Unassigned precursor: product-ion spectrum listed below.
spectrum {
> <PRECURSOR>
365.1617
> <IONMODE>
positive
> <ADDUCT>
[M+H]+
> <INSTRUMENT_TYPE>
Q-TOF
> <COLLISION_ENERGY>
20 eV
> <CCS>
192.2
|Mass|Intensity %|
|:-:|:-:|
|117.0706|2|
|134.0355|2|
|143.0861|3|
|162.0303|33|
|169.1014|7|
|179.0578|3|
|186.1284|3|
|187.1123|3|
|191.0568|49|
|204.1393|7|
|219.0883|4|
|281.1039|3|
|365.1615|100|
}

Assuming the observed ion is [M+H]+, M is 365.1617 - 1.0073 = 364.1544 Da.
A 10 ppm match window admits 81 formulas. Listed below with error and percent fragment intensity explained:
C13H20N10OS +0.5 ppm, 100%
C18H25N2O4P -2.1 ppm, 100%
C20H20N4O3 +2.4 ppm, 100%
Candidate C20H20N4O3 preferred (+2.4 ppm, RDBE 13); candidates such as C13H20N10OS achieve the same coverage only with more heteroatom kinds.
Major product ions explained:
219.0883 C10H11N4O2+, loss of C10H10O
204.1393 C13H18NO+, loss of C7H3N3O2
191.0568 C8H7N4O2+, loss of C12H14O
179.0578 C7H7N4O2+, loss of C13H14O
169.1014 C13H13+, loss of C7H8N4O3
162.0303 C7H4N3O2+, loss of C13H17NO
143.0861 C11H11+, loss of C9H10N4O3
Bond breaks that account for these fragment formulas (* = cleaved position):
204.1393 *N1CC(c2ccccc2)C2COCCC21
191.0568 *CN(*)C(=O)c1ccc2[nH]c(=O)[nH]c2n1
179.0578 *N(*)C(=O)c1ccc2[nH]c(=O)[nH]c2n1
162.0303 *C(=O)c1ccc2[nH]c(=O)[nH]c2n1
Pretty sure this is 5-{3-phenyl-octahydropyrano[4,3-b]pyrrole-1-carbonyl}-1H,2H,3H-imidazo[4,5-b]pyridin-2-one, C20H20N4O3, SMILES c12ccc(C(=O)N3CC(c4ccccc4)C4COCCC43)nc1[nH]c(=O)[nH]2.
